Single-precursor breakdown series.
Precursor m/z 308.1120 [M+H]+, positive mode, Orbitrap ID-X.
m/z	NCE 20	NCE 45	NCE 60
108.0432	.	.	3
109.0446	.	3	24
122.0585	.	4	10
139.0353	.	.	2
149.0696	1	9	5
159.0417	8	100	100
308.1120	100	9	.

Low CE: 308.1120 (C14H13F3N5+) most intense. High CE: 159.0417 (C8H6F3+) most intense.
- Top-ranked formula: C14H12F3N5
- Inferred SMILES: n1cnc2nc(C)cc(NCc3ccc(C(F)(F)F)cc3)n12
